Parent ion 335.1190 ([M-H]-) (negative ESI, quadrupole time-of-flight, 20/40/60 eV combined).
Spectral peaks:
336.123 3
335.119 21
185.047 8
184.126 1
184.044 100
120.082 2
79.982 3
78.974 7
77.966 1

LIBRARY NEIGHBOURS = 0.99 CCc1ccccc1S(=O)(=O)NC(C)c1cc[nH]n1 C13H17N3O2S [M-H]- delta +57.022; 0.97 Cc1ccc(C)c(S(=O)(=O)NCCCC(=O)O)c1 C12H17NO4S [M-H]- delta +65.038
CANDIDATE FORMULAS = C15H20N4O3S (+2.0 ppm), C12H24ClF3N2OS (+3.8 ppm), C18H16F4N2 (+3.9 ppm), C10H24ClF2N4O2P (-9.1 ppm); 66 CHNOPSFCl formulas within 10 ppm
FORMULA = C15H20N4O3S
PRECURSOR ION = C15H19N4O3S-
SMILES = CCc1ccccc1S(=O)(=O)NCc1nnc(C2CCOC2)[nH]1
NAME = 2-ethyl-N-{[5-(oxolan-3-yl)-4H-1,2,4-triazol-3-yl]methyl}benzene-1-sulfonamide
